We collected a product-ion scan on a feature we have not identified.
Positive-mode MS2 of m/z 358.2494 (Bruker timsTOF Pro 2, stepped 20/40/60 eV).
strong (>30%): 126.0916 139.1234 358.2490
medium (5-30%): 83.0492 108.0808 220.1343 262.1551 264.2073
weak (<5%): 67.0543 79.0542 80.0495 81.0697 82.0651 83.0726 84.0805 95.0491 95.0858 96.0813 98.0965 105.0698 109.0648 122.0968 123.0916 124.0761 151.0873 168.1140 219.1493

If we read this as [M+H]+, the neutral should be 358.2494 - 1.0073 = 357.2421 Da.
Exam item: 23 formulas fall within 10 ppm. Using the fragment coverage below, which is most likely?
C21H31N3O2 +1.4 ppm, 100%
C18H32FN3O3 -1.8 ppm, 88%
C14H28FN9O +5.7 ppm, 100%
C18H35N3O2S -8.0 ppm, 88%
Equal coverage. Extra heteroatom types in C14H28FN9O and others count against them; C21H31N3O2 stands (+1.4 ppm, RDBE 8).
Fragments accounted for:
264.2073 C15H26N3O+, loss of C6H6O
262.1551 C14H20N3O2+, loss of C7H12
139.1234 C8H15N2+, loss of C13H17NO2
126.0916 C7H12NO+, loss of C14H20N2O
108.0808 C7H10N+, loss of C14H22N2O2
The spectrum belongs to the C21H31N3O2 compound C#CCCCC(=O)N1CCCC(Cc2nc(C3CCCCCC3)no2)C1.
